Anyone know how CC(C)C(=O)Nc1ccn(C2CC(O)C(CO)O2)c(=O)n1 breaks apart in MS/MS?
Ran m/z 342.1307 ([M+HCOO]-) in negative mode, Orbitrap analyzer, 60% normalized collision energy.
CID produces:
(41.9980 100) [CNO-], (44.9976 60), (66.0343 7) [C4H4N-], (91.0295 19) [C5H3N2-], (93.0451 40) [C5H5N2-], (107.0607 3) [C6H7N2-], (110.0352 4) [C4H4N3O-], (110.0605 3), (117.0450 4) [C7H5N2-], (135.0556 9) [C7H7N2O-], (163.0867 95), (253.1182 27) [C12H17N2O4-]
